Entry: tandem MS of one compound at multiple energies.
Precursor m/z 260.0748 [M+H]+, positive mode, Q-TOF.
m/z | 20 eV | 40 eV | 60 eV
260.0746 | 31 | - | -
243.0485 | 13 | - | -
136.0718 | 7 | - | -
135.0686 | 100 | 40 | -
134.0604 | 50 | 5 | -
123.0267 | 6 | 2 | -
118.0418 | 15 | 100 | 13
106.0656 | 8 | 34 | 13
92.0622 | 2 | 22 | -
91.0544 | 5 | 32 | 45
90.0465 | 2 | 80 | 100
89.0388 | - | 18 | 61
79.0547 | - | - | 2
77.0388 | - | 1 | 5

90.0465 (C7H6+) becomes the base peak at high energy, while 135.0686 (C8H9NO+) holds that role at low energy.
Assigned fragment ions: 243.0485 C14H11O2S+, 135.0686 C8H9NO+, 134.0604 C8H8NO+, 118.0418 C8H6O+, 106.0656 C7H8N+, 92.0622 C7H8+, 91.0544 C7H7+, 90.0465 C7H6+. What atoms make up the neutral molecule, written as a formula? C14H13NO2S. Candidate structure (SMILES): NC(=O)c1ccc(CSc2ccc(O)cc2)cc1.
